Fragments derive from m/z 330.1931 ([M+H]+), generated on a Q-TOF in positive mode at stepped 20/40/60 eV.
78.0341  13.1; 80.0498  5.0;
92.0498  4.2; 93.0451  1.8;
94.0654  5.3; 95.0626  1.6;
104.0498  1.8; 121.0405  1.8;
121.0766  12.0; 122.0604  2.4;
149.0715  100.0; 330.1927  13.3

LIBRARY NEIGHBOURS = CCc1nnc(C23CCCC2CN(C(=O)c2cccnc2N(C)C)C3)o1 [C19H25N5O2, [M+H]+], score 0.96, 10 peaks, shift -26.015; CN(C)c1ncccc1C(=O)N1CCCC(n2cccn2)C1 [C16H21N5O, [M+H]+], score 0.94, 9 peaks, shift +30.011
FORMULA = C17H23N5O2
SMILES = Cc1cc(CN2CCN(C(=O)c3cccnc3N(C)C)CC2)on1
